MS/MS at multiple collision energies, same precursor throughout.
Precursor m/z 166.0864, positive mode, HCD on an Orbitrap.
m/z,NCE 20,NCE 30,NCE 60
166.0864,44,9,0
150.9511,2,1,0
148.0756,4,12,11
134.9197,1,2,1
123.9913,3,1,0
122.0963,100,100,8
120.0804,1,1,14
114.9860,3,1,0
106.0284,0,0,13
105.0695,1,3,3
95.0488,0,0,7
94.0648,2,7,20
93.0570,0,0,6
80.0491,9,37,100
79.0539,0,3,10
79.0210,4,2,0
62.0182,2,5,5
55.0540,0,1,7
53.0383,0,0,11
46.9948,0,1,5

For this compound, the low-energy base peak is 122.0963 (C8H12N+) and the high-energy base peak is 80.0491 (C5H6N+).
{"adduct": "[M+H]+", "formula": "C9H11NO2", "smiles": "O=C(O)c1cc2n(c1)CCCC2"}
